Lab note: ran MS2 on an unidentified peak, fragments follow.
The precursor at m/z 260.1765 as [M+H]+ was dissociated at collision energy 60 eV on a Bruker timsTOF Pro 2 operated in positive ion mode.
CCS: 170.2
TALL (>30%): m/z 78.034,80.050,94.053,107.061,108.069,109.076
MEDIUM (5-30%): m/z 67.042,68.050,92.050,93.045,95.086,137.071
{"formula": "C15H21N3O", "smiles": "CNc1cc(C(=O)N2CC3CCCCC3C2)ccn1"}
